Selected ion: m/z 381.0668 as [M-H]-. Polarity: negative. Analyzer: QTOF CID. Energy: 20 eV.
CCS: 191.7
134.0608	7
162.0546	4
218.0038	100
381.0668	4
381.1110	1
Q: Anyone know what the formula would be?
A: C17H19ClN2O4S
Q: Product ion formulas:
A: 218.0038 C8H9ClNO2S-; 162.0546 C9H8NO2-; 134.0608 C8H8NO-
Q: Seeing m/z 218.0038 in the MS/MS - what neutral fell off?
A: C9H9NO2
Q: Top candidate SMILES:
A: COc1cccc(CNC(=O)c2cc(S(=O)(=O)N(C)C)ccc2Cl)c1
